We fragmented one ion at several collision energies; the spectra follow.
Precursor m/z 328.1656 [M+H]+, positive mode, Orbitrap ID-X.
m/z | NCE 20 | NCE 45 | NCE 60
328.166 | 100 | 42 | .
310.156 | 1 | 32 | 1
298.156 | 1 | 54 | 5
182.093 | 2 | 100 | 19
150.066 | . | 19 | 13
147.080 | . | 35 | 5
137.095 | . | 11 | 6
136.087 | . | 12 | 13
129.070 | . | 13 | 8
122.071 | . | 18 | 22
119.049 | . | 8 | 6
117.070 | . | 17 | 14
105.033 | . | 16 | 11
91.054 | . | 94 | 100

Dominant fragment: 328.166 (C18H22N3O3+) at low energy, 91.054 (C7H7+) at high energy.
Question: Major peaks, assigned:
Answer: 310.156 C18H20N3O2+, 298.156 C17H20N3O2+, 182.093 C8H12N3O2+, 150.066 C7H8N3O+, 147.080 C10H11O+, 137.095 C7H11N3+, 136.087 C7H10N3+, 129.070 C10H9+
Question: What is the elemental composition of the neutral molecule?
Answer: C18H21N3O3
Question: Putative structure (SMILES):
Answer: C1CC(c2ccccc2)C(c2nnc3n2CC(C(=O)OC)CC3)O1
